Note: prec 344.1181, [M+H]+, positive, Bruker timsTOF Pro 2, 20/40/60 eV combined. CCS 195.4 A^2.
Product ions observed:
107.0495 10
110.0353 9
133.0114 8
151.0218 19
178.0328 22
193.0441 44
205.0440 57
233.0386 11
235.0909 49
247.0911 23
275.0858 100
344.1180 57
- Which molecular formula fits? C16H17N5O2S
- Proposed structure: CC(C)Oc1ccc(-c2csc(NC(=O)Cn3cncn3)n2)cc1
